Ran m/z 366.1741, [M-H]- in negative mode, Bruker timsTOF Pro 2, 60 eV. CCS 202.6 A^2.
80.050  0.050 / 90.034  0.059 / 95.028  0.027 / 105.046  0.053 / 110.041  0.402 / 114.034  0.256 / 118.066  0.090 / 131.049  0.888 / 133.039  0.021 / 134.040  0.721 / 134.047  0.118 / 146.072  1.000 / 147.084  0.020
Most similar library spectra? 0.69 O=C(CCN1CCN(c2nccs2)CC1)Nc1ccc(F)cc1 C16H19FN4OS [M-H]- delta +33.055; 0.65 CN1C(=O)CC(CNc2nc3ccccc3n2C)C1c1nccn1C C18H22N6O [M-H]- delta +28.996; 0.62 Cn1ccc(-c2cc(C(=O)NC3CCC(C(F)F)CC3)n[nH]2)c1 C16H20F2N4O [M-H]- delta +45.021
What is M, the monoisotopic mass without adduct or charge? 367.1808
Write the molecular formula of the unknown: C20H22FN5O
Which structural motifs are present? amide; aniline nitrogen; benzene ring; piperazine; pyrazole; aryl fluoride
Give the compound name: 4-(3-fluorophenyl)-2-methyl-1-[5-(1-methyl-1H-pyrrol-3-yl)-1H-pyrazole-3-carbonyl]piperazine
Please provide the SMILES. c1c(C(=O)N2CCN(c3cccc(F)c3)CC2C)n[nH]c1-c1ccn(C)c1
